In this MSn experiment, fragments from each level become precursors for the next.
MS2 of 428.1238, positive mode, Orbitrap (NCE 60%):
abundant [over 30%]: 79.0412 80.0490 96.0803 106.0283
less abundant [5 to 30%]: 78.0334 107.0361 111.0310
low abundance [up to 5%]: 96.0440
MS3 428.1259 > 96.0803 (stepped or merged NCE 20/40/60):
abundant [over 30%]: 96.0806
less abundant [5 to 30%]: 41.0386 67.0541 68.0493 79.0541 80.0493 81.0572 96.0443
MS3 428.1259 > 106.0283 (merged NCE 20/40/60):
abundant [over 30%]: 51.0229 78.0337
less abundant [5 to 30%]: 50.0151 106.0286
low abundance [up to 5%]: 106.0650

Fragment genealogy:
C19H21F3N3O3S+ -(C13H11F3N2O3S)-> C6H10N+
C19H21F3N3O3S+ -(C13H17F3N2O2S)-> C6H4NO+
Which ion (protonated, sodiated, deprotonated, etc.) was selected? [M+H]+. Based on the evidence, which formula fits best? C19H20F3N3O3S. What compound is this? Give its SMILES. O=C(c1ccncc1)N1CCC(CNS(=O)(=O)c2ccc(C(F)(F)F)cc2)CC1.
